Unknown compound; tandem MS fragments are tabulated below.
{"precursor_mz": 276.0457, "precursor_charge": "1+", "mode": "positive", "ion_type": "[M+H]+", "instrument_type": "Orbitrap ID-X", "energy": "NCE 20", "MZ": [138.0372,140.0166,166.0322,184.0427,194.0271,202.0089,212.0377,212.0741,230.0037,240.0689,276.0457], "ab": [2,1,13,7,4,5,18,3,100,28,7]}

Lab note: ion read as [M+H]+, so M = 276.0457 - 1.0073 = 275.0384 Da.
Even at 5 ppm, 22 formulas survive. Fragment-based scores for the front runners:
C8H8F2N5O2P +0.2 ppm, 75%
C9H8ClF2N5O -0.4 ppm, 86%
C11H14ClNO3S +0.5 ppm, 100%
C10H14NO4PS +1.1 ppm, 84%
A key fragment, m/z 166.0322, matches C8H8NOS+ derived from C11H14ClNO3S and has no counterpart in C9H8ClF2N5O.
The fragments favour C11H14ClNO3S (+0.5 ppm; RDBE 5).
Given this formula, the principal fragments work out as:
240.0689 C11H14NO3S+, loss of hydrogen chloride (ClH)
230.0037 C9H9ClNO2S+, loss of ethanol (C2H6O)
212.0377 C9H10NO3S+, loss of C2H5Cl
184.0427 C8H10NO2S+, loss of C3H5ClO
166.0322 C8H8NOS+, loss of C3H7ClO2
Hence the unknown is CCOC(=O)C(=C(O)C(C)Cl)c1nc(C)cs1, corresponding to C11H14ClNO3S.
